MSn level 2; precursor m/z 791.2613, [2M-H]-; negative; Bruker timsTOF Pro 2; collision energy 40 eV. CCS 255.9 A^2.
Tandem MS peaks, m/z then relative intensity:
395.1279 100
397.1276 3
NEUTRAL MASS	396.1353
FORMULA	C21H21ClN4O2
FRAGMENTS	395.1279 C21H20ClN4O2-
